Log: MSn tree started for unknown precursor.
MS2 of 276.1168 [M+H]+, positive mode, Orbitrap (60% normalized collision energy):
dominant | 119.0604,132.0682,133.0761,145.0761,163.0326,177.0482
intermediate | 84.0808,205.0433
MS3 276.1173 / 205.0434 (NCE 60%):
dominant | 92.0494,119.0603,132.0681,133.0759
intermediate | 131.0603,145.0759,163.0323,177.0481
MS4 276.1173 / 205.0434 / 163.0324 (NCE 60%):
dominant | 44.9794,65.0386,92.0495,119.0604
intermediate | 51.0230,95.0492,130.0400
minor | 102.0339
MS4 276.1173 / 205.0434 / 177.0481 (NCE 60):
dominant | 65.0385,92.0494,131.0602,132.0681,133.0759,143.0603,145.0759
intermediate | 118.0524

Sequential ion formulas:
C14H18N3OS+, minus C4H9N gives C10H9N2OS+, minus C2H2O gives C8H7N2S+
C14H18N3OS+, minus C4H9N gives C10H9N2OS+, minus CO gives C9H9N2S+
formula	C14H17N3OS
smiles	n1(C)c(SCC(=O)N2CC(C)C2)nc2ccccc21
